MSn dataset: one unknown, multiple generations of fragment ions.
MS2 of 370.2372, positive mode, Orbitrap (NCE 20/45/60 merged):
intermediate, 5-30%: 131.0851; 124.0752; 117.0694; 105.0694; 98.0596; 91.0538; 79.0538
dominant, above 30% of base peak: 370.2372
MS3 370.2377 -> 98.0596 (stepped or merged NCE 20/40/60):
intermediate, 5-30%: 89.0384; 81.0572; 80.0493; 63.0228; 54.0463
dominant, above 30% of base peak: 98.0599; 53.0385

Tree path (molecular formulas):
C23H32NO3+ -(C18H24O2)-> C5H8NO+
1. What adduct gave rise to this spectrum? [M+H]+
2. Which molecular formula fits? C23H31NO3
3. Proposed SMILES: C12=CC(=NO)CCC1C1CCC3(CC)C(CCC3(C#C)OC(C)=O)C1CC2
4. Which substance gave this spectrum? Norgestimate
